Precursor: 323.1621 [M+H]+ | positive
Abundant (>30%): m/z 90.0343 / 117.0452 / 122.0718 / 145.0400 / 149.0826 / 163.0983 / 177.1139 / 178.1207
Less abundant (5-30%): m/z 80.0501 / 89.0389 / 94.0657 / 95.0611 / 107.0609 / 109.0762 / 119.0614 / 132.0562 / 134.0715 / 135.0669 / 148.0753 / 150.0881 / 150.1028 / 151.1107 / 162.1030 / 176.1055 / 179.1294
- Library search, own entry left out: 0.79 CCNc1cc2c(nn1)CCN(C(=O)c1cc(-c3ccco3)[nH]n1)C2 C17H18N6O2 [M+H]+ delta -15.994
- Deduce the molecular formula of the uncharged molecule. C17H18N6O
- Fragmentation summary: 177.1139 C9H13N4+; 163.0983 C8H11N4+; 149.0826 C7H9N4+; 145.0400 C8H5N2O+; 134.0715 C7H8N3+; 122.0718 C6H8N3+; 117.0452 C7H5N2+; 90.0343 C6H4N+
- Candidate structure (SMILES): CCNc1cc2c(nn1)CCN(C(=O)c1n[nH]c3ccccc13)C2
- Instrument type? Bruker timsTOF Pro 2
- Energy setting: 60 eV
- CCS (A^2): 183.0
